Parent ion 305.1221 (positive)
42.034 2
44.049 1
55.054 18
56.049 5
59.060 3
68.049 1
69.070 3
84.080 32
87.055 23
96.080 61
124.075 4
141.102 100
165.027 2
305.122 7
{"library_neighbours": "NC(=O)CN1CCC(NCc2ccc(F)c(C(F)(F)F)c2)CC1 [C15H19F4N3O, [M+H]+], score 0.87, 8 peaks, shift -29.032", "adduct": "[M+H]+", "candidate_formulas": "C12H15F3N4O2 (+0.4 ppm), C16H23Cl2F (-4.1 ppm), C9H17ClN8O2 (-4.9 ppm); 22 CHNOPSFCl formulas within 5 ppm", "formula": "C12H15F3N4O2", "fragments": "141.102 C7H13N2O+; 96.080 C6H10N+; 84.080 C5H10N+", "diagnostic_ions": "84.080 = tetrahydropyridinium (piperidine type)", "smiles": "NC(=O)CN1CCC(Oc2nccc(C(F)(F)F)n2)CC1", "instrument": "Orbitrap ID-X", "collision_energy": "merged NCE 20/30/60"}
